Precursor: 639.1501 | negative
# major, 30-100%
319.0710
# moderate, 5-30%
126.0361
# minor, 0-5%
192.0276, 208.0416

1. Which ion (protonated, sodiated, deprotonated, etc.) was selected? [2M-H]-
2. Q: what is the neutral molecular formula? C13H12F4N2O3
3. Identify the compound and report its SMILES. O=C(Nc1cc(F)ccc1O)C1CC(=O)N(CC(F)(F)F)C1
4. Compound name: N-(5-fluoro-2-hydroxyphenyl)-5-oxo-1-(2,2,2-trifluoroethyl)pyrrolidine-3-carboxamide
5. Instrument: Bruker timsTOF Pro 2
6. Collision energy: 40 eV
7. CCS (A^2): 229.8
